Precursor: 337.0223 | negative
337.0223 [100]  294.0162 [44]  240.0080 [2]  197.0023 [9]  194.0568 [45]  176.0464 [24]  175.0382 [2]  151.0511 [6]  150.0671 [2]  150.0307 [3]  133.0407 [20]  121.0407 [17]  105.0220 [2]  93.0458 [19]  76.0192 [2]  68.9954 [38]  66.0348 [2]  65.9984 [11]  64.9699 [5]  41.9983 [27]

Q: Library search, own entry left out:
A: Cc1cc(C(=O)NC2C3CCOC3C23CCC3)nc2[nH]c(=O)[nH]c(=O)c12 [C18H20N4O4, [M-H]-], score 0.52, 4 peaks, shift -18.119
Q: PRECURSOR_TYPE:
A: [M-H]-
Q: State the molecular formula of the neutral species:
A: C10H9F3N4O4S
Q: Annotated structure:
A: Cn1c(=O)[nH]c(=O)c2cc(S(=O)(=O)NCC(F)(F)F)cnc21
Q: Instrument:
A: Orbitrap ID-X, MSn scans merged into one pseudo-MS2
Q: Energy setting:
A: NCE 20/40/45/60 merged
